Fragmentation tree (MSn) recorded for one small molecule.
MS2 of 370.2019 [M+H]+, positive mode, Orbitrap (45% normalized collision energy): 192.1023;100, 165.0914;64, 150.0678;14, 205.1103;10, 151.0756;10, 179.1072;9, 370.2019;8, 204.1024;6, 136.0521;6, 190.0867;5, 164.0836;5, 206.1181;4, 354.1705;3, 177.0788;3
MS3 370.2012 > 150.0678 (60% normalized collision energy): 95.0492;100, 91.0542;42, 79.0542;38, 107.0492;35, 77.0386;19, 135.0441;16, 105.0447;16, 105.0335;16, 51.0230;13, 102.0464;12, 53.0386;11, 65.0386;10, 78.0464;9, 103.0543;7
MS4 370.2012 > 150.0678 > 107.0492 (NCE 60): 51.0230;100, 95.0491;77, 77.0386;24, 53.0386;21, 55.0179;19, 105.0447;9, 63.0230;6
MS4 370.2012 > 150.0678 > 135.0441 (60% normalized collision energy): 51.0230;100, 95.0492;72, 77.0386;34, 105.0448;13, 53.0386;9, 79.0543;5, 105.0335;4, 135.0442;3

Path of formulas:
C22H28NO4+ -(C13H18NO2)-> C9H10O2+ -(C2H3O)-> C7H7O+
C22H28NO4+ -(C13H18NO2)-> C9H10O2+ -(CH3)-> C8H7O2+
- What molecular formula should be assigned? C22H27NO4
- Annotated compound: Corydaline
- Inferred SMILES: COc1cc2c(cc1OC)C1C(C)c3ccc(OC)c(OC)c3CN1CC2
- Usual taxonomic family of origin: Papaveraceae
